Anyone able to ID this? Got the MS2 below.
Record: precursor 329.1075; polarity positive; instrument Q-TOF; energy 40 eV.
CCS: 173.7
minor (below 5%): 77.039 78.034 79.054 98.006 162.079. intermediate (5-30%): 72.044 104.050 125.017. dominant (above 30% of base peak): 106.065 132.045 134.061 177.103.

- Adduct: [M+H]+
- Monoisotopic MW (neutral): 328.0994
- Ion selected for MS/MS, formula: C16H17N4O2S+
- Main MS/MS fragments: 177.103 C10H13N2O+; 134.061 C8H8NO+; 132.045 C8H6NO+; 106.065 C7H8N+; 104.050 C7H6N+
- Formula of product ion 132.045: C8H6NO+
- Lost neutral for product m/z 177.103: C6H4N2OS
- Composition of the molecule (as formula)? C16H16N4O2S
- Unsaturation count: 11
- Structural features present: amide; aniline nitrogen; benzene ring; thiophene
- Inferred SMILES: CN(C)C(=O)c1cccc(NCc2nc(-c3cccs3)no2)c1
